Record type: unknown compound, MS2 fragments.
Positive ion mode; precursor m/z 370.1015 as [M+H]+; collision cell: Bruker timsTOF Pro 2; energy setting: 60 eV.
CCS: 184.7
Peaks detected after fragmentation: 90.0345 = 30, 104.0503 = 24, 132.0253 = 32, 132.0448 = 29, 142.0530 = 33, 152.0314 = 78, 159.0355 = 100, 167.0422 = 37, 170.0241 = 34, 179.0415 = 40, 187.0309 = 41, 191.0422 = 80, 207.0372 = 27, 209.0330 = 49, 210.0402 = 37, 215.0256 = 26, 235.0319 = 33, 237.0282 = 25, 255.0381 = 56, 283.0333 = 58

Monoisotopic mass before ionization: 369.0936. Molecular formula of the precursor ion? C16H15F3N3O4+. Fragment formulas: 283.0333 C12H6F3N2O3+, 255.0381 C11H6F3N2O2+, 209.0330 C10H4F3N2+. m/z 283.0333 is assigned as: C12H6F3N2O3+. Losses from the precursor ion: C4H9NO (morpholine) to 283.0333. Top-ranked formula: C16H14F3N3O4. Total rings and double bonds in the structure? 10. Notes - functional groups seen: carboxylic acid; amide; benzene ring; morpholine; pyrazole; trifluoromethyl. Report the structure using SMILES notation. O=C(O)c1cnn(-c2ccc(C(=O)N3CCOCC3)cc2)c1C(F)(F)F.
